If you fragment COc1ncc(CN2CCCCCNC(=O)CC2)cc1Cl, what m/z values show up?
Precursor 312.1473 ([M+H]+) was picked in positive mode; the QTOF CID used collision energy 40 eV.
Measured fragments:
87.000 = 25
92.050 = 2 (C6H6N+)
114.995 = 9
128.027 = 7 (C6H7ClN+)
156.022 = 100 (C7H7ClNO+)
